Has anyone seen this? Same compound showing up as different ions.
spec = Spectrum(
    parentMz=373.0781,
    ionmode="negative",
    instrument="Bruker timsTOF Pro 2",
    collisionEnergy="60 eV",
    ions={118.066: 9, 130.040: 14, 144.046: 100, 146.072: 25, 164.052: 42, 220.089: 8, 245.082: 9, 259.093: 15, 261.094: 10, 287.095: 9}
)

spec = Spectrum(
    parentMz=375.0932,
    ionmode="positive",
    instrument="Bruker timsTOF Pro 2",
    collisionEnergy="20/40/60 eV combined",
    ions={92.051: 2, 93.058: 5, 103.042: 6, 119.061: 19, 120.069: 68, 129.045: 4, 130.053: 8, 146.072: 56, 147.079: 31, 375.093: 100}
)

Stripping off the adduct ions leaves 374.0854 from 373.0781 as [M-H]-; 374.0859 from 375.0932 as [M+H]+.
Q: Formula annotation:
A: C17H15FN4O3S
Q: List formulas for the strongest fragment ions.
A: from the [M-H]- precursor, 164.052 C9H7FNO-; 146.072 C8H8N3-; 144.046 C9H6NO-; 130.040 C7H4N3-; 118.066 C8H8N-
Q: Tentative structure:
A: Cc1cc2cn[nH]c2cc1NS(=O)(=O)c1cc2c(cc1F)NC(=O)CC2
